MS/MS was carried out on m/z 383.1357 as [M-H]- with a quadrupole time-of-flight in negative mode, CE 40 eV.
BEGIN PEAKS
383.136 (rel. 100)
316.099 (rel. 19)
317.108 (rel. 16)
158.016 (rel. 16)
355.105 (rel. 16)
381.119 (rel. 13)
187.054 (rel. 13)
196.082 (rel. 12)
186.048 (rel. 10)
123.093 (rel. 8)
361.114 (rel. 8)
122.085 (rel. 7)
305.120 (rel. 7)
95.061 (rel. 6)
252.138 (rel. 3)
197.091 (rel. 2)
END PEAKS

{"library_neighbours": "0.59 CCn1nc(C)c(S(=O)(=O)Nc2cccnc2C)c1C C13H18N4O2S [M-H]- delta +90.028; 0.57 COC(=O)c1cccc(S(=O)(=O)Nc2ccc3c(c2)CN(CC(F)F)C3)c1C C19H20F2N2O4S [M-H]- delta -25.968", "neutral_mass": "384.1432", "formula": "C17H22F2N4O2S", "smiles": "CCn1nc(C)c(S(=O)(=O)Nc2ccc3c(c2)CN(CC(F)F)C3)c1C"}
